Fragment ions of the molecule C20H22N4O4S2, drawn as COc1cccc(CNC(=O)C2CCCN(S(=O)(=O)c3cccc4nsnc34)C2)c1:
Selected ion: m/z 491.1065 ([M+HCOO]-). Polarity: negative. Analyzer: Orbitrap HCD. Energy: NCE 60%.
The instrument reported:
strong (>30%): 44.9977 153.0120
medium (5-30%): 135.0016 150.9963 198.9633
weak (<5%): 91.0295
